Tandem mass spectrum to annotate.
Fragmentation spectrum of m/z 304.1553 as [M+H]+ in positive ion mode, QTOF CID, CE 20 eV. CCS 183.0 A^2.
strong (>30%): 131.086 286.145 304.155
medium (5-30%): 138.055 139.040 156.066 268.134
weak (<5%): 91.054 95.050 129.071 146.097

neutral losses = H2O (water) to 286.145
formula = C17H21NO4
smiles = C1C(NC(=O)C2=CC(O)C(O)C(O)C2)CC1c1ccccc1
